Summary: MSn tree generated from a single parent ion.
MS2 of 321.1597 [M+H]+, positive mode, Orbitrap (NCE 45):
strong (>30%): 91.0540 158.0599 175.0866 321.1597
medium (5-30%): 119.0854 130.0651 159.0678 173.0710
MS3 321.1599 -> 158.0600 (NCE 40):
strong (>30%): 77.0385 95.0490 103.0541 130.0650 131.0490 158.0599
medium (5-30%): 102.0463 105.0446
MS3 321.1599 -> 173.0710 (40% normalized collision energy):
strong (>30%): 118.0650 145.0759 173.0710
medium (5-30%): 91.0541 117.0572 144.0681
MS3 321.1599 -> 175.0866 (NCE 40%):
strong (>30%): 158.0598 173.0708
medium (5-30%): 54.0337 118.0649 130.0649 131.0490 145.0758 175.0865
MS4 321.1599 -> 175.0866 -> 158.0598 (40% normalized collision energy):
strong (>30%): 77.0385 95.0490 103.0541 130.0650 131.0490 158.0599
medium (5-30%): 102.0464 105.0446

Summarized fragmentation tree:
C20H21N2O2+ -(C10H13NO)-> C10H8NO+
C20H21N2O2+ -(C10H12O)-> C10H9N2O+
C20H21N2O2+ -(C10H10O)-> C10H11N2O+ -(H3N)-> C10H8NO+
Formula: C20H20N2O2
Smiles: CCC(C(=O)NCc1ccc(-c2ccoc2)nc1)c1ccccc1
